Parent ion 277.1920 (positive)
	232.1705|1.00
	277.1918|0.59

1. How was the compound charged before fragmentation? [M+H]+
2. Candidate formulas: C15H29ClO2 (-3.2 ppm), C16H24N2O2 (+3.4 ppm), C11H25ClN6 (+6.5 ppm), C13H28N2O2S (-8.8 ppm), C9H21FN8O (+9.0 ppm); 9 CHNOPSFCl formulas within 10 ppm
3. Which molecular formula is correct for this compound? C16H24N2O2
4. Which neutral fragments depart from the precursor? CH3NO (formamide (or NH3 + CO)) to 232.1705
5. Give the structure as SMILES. COc1ccccc1CC1CCCN(C(C)C(N)=O)C1
6. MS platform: Bruker timsTOF Pro 2
7. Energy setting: 20 eV
8. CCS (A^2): 166.2
